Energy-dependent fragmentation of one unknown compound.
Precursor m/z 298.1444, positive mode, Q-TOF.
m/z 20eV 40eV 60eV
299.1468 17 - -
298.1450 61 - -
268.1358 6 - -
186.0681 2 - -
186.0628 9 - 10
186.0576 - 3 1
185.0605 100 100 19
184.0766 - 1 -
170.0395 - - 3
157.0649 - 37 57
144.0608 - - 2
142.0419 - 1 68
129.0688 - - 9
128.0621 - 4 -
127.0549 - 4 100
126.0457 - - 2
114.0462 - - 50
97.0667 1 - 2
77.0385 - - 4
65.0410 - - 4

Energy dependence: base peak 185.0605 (C12H9O2+) at low CE -> 127.0549 (C10H7+) at high CE.
Adduct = [M+H-NH3]+
Formula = C18H22N2O3
Smiles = COc1ccc(C(=O)NCC2(N)CCOCC2)c2ccccc12
